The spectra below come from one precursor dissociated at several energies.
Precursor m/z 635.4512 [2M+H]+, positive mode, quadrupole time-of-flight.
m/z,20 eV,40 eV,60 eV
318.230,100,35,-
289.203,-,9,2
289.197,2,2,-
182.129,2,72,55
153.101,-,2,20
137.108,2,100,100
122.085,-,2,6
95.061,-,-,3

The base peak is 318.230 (C17H28N5O+) when the collision energy is low and 137.108 (C8H13N2+) when it is high.
Which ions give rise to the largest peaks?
318.230 C17H28N5O+; 182.129 C9H16N3O+; 153.101 C8H13N2O+; 137.108 C8H13N2+
Anyone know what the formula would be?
C17H27N5O
Enter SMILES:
Cn1nccc1C1OCCC1CNCc1c[nH]nc1C(C)(C)C
